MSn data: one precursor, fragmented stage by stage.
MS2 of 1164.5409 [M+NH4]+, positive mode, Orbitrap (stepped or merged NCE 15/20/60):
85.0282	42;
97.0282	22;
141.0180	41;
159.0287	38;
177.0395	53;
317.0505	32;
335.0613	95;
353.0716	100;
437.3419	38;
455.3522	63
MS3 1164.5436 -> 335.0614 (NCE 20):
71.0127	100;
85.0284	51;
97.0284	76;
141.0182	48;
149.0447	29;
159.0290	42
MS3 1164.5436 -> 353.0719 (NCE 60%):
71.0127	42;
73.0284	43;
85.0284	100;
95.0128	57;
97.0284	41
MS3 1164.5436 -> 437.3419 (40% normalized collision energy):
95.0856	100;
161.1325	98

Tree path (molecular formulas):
C54H86NO26+ -(C24H41NO24)-> C30H45O2+
FORMULA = C54H82O26
CLASS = Terpene glycosides
SMILES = CC1OC(OC2C(OC3C(OC4C(OC5CCC6(C)C(CCC7(C)C6CC=C6C8CC(C)(C(=O)O)CCC8(C)CCC67C)C5(C)CO)OC(C(=O)O)C(O)C4O)OC(C(=O)O)C(O)C3O)OC(C(=O)O)C(O)C2O)C(O)C(O)C1O
